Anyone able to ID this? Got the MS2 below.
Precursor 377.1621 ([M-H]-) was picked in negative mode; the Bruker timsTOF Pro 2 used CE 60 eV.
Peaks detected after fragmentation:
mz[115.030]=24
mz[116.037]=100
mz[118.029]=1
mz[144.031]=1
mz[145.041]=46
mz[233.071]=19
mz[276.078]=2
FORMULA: C21H22N4O3
SMILES: O=C(NC(CN1CCOCC1)c1ccccc1)c1n[nH]c2ccccc2c1=O
